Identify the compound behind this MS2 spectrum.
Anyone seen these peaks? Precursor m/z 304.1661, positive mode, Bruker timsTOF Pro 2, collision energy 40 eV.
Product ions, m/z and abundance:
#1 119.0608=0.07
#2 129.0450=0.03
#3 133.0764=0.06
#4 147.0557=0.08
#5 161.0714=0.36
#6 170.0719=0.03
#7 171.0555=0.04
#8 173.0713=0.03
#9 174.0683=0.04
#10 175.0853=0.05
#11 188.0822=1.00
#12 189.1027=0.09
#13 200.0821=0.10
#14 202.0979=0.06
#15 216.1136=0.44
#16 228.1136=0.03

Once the [M+H]+ adduct is accounted for, M = 304.1661 - 1.0073 = 303.1588 Da.
20 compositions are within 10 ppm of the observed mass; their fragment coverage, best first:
C16H21N3O3 +1.8 ppm, 98%
C12H25F3NO2P +4.4 ppm, 86%
C9H18FN9O2 +6.8 ppm, 81%
C8H23ClFN7O2 +0.8 ppm, 68%
The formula C16H21N3O3 best accounts for the observed fragments, at +1.8 ppm and RDBE 8.
Key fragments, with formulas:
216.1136 C12H14N3O+, loss of C4H8O2
200.0821 C11H10N3O+, loss of C5H12O2
188.0822 C10H10N3O+, loss of C6H12O2
161.0714 C9H9N2O+, loss of C7H13NO2
147.0557 C8H7N2O+, loss of C8H15NO2
Taken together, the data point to 1-ethyl-3-[2-(methoxymethyl)morpholin-4-yl]-1,2-dihydroquinoxalin-2-one (C16H21N3O3; CCn1c(=O)c(N2CCOC(COC)C2)nc2ccccc21).
Be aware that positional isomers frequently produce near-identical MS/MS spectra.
